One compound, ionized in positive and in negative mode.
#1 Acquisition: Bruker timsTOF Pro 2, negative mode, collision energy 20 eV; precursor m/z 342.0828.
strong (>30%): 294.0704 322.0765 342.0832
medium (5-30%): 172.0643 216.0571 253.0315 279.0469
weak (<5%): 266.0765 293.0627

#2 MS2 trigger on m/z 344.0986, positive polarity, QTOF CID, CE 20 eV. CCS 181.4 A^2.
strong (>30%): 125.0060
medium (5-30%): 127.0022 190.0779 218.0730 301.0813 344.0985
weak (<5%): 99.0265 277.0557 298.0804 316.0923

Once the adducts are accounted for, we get 343.0901 from 342.0828 as [M-H]-; 343.0913 from 344.0986 as [M+H]+.
Neutral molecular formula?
C16H14FN5OS
Which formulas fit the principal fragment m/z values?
from the [M+H]+ precursor, 125.0060 C6H5OS+, 99.0265 C5H7S+
Connectivity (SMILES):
c1csc(C(=O)Nc2cc(-n3nnnc3C3CC3)ccc2F)c1C
Can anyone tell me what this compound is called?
N-[5-(5-cyclopropyl-1H-1,2,3,4-tetrazol-1-yl)-2-fluorophenyl]-3-methylthiophene-2-carboxamide
